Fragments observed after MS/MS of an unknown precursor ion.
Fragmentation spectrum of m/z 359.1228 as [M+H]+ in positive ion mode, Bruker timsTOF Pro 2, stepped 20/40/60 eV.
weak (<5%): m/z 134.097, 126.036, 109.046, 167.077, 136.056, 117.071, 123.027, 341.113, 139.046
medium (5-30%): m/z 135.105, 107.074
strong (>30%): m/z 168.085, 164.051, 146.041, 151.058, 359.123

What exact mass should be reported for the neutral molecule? 358.1151
What's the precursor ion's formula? C19H20FN2O2S+
What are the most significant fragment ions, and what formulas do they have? 164.051 C9H7FNO+; 146.041 C9H5FN+; 109.046 C7H6F+
Interpret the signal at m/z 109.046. C7H6F+
What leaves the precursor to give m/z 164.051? C10H13NOS
Peaks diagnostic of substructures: 109.046 = fluorobenzyl
Formula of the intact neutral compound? C19H19FN2O2S
In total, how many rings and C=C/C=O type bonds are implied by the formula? 11
Contained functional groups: amide, lactam, benzene ring, thiophene, aryl fluoride
Structure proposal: Cc1c(NC(=O)C2CC(=O)Nc3cc(F)ccc32)sc2c1CCCC2
